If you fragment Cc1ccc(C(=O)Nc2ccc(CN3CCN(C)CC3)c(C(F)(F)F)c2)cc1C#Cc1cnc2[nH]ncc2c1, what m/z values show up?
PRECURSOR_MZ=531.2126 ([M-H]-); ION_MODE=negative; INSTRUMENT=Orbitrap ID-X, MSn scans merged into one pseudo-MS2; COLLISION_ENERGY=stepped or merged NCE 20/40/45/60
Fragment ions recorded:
big peaks, above 30% of base peak | 231.0791 432.1190 531.2103
mid-size peaks, 5-30% | 41.9982 160.0198 180.0257 200.0319 218.0715 220.0506 232.0871 234.0662 263.0688 431.1111
small peaks, below 5% | 230.0713 247.0739 298.1162
